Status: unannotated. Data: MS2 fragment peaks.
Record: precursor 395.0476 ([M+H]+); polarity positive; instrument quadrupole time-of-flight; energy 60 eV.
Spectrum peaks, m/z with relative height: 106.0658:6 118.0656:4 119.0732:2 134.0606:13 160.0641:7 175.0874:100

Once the [M+H]+ adduct is accounted for, M = 395.0476 - 1.0073 = 394.0403 Da.
Taking C17H15ClN2O5S from the 240 candidates at 10 ppm (+3.3 ppm error, RDBE 11).
Taking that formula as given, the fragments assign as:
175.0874 C10H11N2O+, loss of C7H5ClO4S
134.0606 C8H8NO+, loss of C9H8ClNO4S
118.0656 C8H8N+, loss of C9H8ClNO5S
106.0658 C7H8N+, loss of C10H8ClNO5S
Proposed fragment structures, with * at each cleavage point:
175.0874 *Nc1cccc2c1CCN(C)C2=O
The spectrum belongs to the C17H15ClN2O5S compound CN1CCc2c(NS(=O)(=O)c3ccc(C(=O)O)cc3Cl)cccc2C1=O.
